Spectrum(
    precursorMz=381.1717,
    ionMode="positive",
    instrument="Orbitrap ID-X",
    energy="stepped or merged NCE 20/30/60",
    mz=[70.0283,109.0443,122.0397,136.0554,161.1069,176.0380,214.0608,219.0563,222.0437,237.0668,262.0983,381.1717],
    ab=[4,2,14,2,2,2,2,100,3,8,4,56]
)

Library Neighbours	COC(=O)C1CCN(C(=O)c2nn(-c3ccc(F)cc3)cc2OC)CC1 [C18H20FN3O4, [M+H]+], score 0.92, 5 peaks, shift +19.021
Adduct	[M+H]+
Formula	C21H21FN4O2
Fragments	262.0983 C13H13FN3O2+; 219.0563 C11H8FN2O2+; 70.0283 C3H4NO+
Smiles	COc1cn(-c2ccc(F)cc2)nc1C(=O)N1CCN(c2ccccc2)CC1
